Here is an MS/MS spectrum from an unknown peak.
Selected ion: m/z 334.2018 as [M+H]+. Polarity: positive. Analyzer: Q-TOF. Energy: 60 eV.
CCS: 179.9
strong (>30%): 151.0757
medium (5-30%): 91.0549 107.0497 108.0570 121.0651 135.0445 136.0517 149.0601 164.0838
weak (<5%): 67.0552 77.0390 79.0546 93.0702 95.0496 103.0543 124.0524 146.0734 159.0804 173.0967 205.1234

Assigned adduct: [M+H]+. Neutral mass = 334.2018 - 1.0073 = 333.1945 Da.
Taking C19H27NO4 from the 21 candidates at 10 ppm (+1.5 ppm error, RDBE 7).
Annotated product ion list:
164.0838 C10H12O2+, loss of C9H16NO2
151.0757 C9H11O2+, loss of C10H17NO2
149.0601 C9H9O2+, loss of C10H19NO2
136.0517 C8H8O2+, loss of C11H20NO2
108.0570 C7H8O+, loss of C12H20NO3
107.0497 C7H7O+, loss of C12H21NO3
91.0549 C7H7+, loss of C12H21NO4
Likely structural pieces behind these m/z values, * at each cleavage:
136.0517 *c1ccc(OC)c(OC)c1
Taken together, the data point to 1-[1-(3,4-dimethoxyphenyl)cyclopentanecarbonyl]piperidin-4-ol (C19H27NO4; COc1ccc(C2(C(=O)N3CCC(O)CC3)CCCC2)cc1OC).
